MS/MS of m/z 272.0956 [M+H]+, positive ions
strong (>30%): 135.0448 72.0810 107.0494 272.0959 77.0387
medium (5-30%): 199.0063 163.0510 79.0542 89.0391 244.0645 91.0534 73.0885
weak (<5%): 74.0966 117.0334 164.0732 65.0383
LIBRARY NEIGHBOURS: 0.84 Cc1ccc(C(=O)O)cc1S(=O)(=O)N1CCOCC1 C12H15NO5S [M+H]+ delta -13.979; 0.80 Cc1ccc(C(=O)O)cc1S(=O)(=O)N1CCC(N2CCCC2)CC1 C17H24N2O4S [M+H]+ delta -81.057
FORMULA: C12H17NO4S
FRAGMENTS: 244.0645 C10H14NO4S+, 199.0063 C8H7O4S+, 135.0448 C8H7O2+, 107.0494 C7H7O+, 89.0391 C7H5+, 79.0542 C6H7+, 77.0387 C6H5+, 72.0810 C4H10N+
SMILES: c1c(C(=O)O)ccc(C)c1S(=O)(=O)N(CC)CC
INSTRUMENT: Bruker timsTOF Pro 2
COLLISION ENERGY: stepped 20/40/60 eV
CCS: 155.6
